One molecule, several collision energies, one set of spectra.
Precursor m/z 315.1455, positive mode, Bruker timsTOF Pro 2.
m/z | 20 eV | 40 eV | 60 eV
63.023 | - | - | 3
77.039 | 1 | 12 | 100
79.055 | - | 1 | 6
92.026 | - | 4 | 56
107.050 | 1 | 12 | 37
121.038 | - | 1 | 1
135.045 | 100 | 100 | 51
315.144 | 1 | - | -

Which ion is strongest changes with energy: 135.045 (C8H7O2+) at the low end, 77.039 (C6H5+) at the high end.
Q: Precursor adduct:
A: [M+H]+
Q: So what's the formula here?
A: C16H18N4O3
Q: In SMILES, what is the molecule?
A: c1cc(C(=O)NCCNC(=O)c2cncnc2C)ccc1OC
